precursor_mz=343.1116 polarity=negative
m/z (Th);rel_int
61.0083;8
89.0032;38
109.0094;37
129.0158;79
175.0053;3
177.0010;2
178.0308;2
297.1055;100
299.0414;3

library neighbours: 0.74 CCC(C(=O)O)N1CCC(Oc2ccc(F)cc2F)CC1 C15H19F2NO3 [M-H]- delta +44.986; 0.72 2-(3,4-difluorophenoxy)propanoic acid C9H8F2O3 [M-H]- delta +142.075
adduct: [M+HCOO]-
candidate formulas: C14H16F2N2O3 (+1.7 ppm), C11H21Cl2FN4 (+2.2 ppm), C9H20ClFN6S (-2.9 ppm); 17 CHNOPSFCl formulas within 5 ppm
formula: C14H16F2N2O3
neutral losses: CH2O2 (formic acid from the adduct) to 297.1055
rdbe: 7
smiles: CC(CN1CCCC1=O)NC(=O)c1c(F)ccc(O)c1F
name: 2,6-difluoro-3-hydroxy-N-[1-(2-oxopyrrolidin-1-yl)propan-2-yl]benzamide
instrument: Orbitrap ID-X, MSn scans merged into one pseudo-MS2
collision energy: merged NCE 15/20/40/60
